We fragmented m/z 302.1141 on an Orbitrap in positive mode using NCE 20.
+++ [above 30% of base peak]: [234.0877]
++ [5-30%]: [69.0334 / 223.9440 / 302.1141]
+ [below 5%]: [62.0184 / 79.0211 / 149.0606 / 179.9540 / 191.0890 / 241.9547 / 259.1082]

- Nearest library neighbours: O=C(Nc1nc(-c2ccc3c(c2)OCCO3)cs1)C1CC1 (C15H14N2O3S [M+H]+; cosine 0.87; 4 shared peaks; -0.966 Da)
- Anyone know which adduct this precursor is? [M+H]+
- Which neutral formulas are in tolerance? C15H21ClFNS (+0.3 ppm), C8H21ClN5O3P (-0.8 ppm), C15H15N3O4 (+1.9 ppm), C11H19F3NO3P (+4.5 ppm); 19 CHNOPSFCl formulas within 5 ppm
- So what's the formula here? C15H15N3O4
- Report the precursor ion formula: C15H16N3O4+
- Count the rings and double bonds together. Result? 10
- Annotated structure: O=C(Nc1nnc(Cc2ccc3c(c2)OCCO3)o1)C1CC1
